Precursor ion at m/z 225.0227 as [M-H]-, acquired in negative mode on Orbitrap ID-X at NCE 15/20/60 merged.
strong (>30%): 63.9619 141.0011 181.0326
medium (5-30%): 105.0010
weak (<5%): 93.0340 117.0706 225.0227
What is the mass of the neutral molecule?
226.0300
What's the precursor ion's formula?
C10H9O4S-
Key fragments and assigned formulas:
181.0326 C9H9O2S-, 141.0011 C6H5O2S-, 105.0010 C3H5O2S-, 63.9619 O2S-
Annotation, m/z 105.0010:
C3H5O2S-
Losses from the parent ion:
CO2 (carbon dioxide) to 181.0326
What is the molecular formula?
C10H10O4S
IHD?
6
Functional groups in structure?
carboxylic acid; benzene ring
Candidate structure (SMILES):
O=C(O)C1(S(=O)(=O)c2ccccc2)CC1
Best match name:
1-(phenylsulfonyl)cyclopropanecarboxylic acid
